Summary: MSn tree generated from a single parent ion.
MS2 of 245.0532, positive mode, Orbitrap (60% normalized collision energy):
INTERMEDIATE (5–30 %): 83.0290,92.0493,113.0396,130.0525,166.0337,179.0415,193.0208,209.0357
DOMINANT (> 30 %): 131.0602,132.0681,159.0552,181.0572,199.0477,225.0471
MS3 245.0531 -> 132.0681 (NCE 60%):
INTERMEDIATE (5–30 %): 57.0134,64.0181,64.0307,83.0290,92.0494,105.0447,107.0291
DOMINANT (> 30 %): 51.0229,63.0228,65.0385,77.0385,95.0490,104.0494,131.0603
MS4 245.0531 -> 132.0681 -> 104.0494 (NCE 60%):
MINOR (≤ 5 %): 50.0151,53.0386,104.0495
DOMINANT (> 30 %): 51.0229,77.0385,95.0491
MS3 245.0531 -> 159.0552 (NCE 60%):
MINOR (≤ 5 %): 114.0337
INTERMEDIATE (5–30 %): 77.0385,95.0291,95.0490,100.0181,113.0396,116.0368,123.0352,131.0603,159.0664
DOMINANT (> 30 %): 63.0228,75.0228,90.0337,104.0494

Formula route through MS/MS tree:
C10H8F3N2O2+ -(C2F3O2)-> C8H8N2+ -(CH2N)-> C7H6N+
C10H8F3N2O2+ -(CHF3O)-> C9H7N2O+
adduct: [M+H]+
formula: C10H7F3N2O2
smiles: Cn1c(C(F)(F)F)nc2cc(C(=O)O)ccc21
